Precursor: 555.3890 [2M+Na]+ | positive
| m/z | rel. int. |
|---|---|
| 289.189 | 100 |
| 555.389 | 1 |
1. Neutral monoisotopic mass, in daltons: 266.1994
2. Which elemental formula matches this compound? C15H26N2O2
3. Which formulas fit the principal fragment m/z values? 289.189 C15H26N2NaO2+
4. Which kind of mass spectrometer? Bruker timsTOF Pro 2
5. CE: stepped 20/40/60 eV
6. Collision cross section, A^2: 245.6
